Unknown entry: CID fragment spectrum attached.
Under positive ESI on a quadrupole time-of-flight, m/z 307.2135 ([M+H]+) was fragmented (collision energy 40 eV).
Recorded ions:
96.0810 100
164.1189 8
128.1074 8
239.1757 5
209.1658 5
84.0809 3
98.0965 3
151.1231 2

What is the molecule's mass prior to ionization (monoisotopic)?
306.2056
Peak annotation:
164.1189 C9H14N3+; 128.1074 C7H14NO+; 96.0810 C6H10N+
Candidate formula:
C16H26N4O2
Resolved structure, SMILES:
CC1CN(C(=O)CN2CCCC2Cn2cccn2)CC(C)O1
